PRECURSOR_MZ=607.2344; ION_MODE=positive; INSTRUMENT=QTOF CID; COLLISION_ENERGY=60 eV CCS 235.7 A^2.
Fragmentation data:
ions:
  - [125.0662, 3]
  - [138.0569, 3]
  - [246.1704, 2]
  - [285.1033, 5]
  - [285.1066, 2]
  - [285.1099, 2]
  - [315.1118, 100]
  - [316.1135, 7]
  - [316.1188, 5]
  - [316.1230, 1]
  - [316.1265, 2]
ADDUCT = [2M+Na]+
FORMULA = C15H17FN2O3
SMILES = O=C1CC(C(=O)NC2(c3ccccc3F)COC2)CCN1
